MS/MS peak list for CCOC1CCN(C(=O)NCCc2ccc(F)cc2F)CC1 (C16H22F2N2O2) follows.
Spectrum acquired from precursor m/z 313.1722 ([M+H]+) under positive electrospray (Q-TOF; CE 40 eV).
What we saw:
  141.0517/20 C8H7F2+
  130.1230/3 C7H16NO+
  128.0714/19 C6H10NO2+
  121.0454/6
  112.1128/5 C7H14N+
  101.0395/3
  100.0402/3
  84.0819/100 C5H10N+
  82.0661/2 C5H8N+
